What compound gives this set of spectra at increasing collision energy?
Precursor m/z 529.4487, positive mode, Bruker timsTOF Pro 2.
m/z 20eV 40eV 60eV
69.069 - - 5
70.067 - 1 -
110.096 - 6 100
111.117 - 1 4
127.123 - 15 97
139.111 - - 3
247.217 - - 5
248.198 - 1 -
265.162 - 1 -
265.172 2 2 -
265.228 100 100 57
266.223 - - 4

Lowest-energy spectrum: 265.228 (C16H29N2O+) on top. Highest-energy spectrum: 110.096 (C7H12N+) on top.
- Ionized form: [2M+H]+
- Label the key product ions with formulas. 265.228 C16H29N2O+; 127.123 C7H15N2+; 110.096 C7H12N+
- Suggest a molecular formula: C16H28N2O
- Can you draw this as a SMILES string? O=C(CC1CCCCCC1)N1CCC2(CCCN2)C1
